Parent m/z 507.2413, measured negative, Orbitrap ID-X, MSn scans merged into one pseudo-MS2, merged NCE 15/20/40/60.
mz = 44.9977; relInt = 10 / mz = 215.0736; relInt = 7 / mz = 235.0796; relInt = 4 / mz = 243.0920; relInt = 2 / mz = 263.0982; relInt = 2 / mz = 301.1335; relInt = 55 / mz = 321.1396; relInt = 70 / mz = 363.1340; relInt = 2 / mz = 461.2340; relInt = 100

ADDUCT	[M+HCOO]-
CANDIDATE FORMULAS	C27H31FN4O2 (0.0 ppm), C16H36F2N6O5S (-1.1 ppm), C29H35ClN2O (-1.5 ppm), C21H42Cl2F2N2S (+3.7 ppm), C19H30N10O4 (-4.4 ppm); 74 CHNOPSFCl formulas within 5 ppm
FORMULA	C27H31FN4O2
FRAGMENTS	461.2340 C27H30FN4O2-; 301.1335 C20H17N2O-
RDBE	14
GROUPS	amide; tertiary amine; benzene ring; pyridine; morpholine; pyrrolidine; aryl fluoride
SMILES	O=C(NCCN1CCCC1)c1cc(-c2ccc(CN3CCOCC3)cc2)nc2ccc(F)cc12
